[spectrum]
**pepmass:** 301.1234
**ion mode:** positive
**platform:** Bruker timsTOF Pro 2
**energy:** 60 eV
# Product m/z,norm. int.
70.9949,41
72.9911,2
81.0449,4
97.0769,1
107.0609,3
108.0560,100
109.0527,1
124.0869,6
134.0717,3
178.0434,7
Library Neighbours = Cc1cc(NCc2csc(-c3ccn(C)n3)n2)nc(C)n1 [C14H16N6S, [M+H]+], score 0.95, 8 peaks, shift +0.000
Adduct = [M+H]+
Formula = C14H16N6S
Fragments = 178.0434 C8H8N3S+; 134.0717 C7H8N3+; 124.0869 C6H10N3+; 108.0560 C5H6N3+; 81.0449 C4H5N2+
Groups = pyrazole; thiazole; pyrimidine
Smiles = CCc1cc(NCc2csc(-c3ccn(C)n3)n2)ncn1
